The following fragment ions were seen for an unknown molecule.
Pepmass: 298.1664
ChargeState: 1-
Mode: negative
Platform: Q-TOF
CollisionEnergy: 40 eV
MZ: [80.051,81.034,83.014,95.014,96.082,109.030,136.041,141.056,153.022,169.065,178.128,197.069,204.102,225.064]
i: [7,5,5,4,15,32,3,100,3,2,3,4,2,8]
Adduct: [M-H]-
Formula: C15H25NO5
Smiles: COC(OC)c1ccc(C(=O)NC(CO)CC(C)(C)C)o1
